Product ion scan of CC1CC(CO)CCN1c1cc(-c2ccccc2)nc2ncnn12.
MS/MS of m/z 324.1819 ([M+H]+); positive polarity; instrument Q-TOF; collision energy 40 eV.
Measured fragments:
{95.087, 24} C7H11+
{128.050, 84}
{170.072, 57}
{171.068, 106} C9H7N4+
{212.094, 1000} C11H10N5+
{224.094, 159} C12H10N5+
{306.172, 32} C18H20N5+
{324.182, 288} C18H22N5O+
CCS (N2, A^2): 181.1
